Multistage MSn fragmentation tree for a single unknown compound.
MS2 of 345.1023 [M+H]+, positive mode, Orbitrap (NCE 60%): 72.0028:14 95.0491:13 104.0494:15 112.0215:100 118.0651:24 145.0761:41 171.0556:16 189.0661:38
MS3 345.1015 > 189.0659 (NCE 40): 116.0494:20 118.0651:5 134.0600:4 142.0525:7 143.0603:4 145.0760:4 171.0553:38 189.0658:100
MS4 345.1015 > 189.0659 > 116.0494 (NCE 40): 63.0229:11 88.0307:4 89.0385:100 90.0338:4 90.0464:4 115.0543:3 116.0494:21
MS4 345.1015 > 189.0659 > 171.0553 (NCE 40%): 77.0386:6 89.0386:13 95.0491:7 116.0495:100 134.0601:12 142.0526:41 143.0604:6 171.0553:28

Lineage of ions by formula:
C16H17N4O3S+ -(C6H8N2OS)-> C10H9N2O2+ -(C2H3NO2)-> C8H6N+
C16H17N4O3S+ -(C6H8N2OS)-> C10H9N2O2+ -(H2O)-> C10H7N2O+
Which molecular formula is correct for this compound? C16H16N4O3S. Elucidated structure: Cc1csc(CNC(=O)C2CC(C(=O)O)=NN2c2ccccc2)n1. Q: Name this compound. 5-{[(4-methyl-1,3-thiazol-2-yl)methyl]carbamoyl}-1-phenyl-4,5-dihydro-1H-pyrazole-3-carboxylic acid.
